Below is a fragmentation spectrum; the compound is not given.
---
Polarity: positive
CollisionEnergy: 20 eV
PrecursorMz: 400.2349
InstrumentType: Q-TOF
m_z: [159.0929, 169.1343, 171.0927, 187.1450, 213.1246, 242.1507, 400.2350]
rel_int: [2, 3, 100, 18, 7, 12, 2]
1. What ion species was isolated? [M+H]+
2. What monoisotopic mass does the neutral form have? 399.2270
3. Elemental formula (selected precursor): C21H30N5O3+
4. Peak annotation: 242.1507 C11H20N3O3+; 187.1450 C9H19N2O2+; 171.0927 C11H11N2+
5. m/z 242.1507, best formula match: C11H20N3O3+
6. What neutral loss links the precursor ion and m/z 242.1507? C10H10N2
7. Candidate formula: C21H29N5O3
8. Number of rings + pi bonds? 10
9. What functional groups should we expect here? amide, alcohol, urea, benzene ring, piperidine, pyrazole
10. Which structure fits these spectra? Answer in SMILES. Cc1nn(-c2ccccc2)cc1CNC(=O)N1CCCC(O)(CC(=O)N(C)C)C1
11. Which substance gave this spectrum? 3-[(dimethylcarbamoyl)methyl]-3-hydroxy-N-[(3-methyl-1-phenyl-1H-pyrazol-4-yl)methyl]piperidine-1-carboxamide
